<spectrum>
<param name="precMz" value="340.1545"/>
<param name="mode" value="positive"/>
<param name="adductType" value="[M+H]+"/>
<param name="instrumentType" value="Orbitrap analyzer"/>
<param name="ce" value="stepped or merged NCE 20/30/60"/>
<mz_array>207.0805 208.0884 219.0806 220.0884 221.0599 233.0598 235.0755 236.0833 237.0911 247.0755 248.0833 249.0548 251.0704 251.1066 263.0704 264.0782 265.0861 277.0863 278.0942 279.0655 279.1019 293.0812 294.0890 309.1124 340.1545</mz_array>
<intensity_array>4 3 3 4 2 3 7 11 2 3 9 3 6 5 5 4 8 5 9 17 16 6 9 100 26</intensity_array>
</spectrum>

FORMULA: C20H21NO4
SMILES: COc1ccc2c(c1OC)CC1c3c(cc4c(c3-2)OCO4)CCN1C
NAME: Crebanine
MAIN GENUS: Stephania
